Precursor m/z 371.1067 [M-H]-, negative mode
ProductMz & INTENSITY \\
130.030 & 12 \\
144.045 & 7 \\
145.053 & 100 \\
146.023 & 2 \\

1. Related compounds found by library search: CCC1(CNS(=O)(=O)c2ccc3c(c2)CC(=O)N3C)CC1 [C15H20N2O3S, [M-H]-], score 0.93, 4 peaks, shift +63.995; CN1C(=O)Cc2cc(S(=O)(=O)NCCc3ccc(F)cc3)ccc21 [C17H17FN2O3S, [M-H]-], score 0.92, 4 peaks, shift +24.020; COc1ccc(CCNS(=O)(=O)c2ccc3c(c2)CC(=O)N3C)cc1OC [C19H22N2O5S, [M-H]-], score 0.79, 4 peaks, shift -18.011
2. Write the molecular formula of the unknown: C19H20N2O4S
3. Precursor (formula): C19H19N2O4S-
4. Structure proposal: Cc1ccc2c(c1)N(S(=O)(=O)c1ccc3c(c1)CC(=O)N3C)CC(C)O2
5. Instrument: Bruker timsTOF Pro 2
6. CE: 60 eV
7. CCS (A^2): 186.6
